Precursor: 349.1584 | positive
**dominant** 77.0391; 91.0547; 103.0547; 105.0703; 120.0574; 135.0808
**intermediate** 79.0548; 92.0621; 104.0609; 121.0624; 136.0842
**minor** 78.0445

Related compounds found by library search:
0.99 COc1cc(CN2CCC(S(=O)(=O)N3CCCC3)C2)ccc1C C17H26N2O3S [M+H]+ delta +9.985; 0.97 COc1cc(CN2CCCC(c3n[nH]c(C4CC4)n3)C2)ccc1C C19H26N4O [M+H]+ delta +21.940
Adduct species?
[M+H]+
Which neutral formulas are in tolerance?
C8H20ClF3N10 (-0.5 ppm), C18H24N2O3S (+1.0 ppm), C19H17FN6 (+3.6 ppm), C23H21FO2 (-4.1 ppm); 67 CHNOPSFCl formulas within 10 ppm
Candidate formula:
C18H24N2O3S
Exercise: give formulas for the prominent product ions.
135.0808 C9H11O+, 120.0574 C8H8O+, 105.0703 C8H9+, 103.0547 C8H7+, 77.0391 C6H5+
Which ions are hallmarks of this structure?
91.0547 = benzyl/tropylium, 77.0391 = phenyl
Count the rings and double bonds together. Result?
8
Functional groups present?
methoxy, tertiary amine, sulfonamide, benzene ring
Identify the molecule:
4-(1-{[(3-methoxy-4-methylphenyl)methyl](methyl)amino}ethyl)benzene-1-sulfonamide
Which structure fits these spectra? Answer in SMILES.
COc1cc(CN(C)C(C)c2ccc(S(N)(=O)=O)cc2)ccc1C
Which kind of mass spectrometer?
Bruker timsTOF Pro 2
Energy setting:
60 eV
CCS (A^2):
188.6
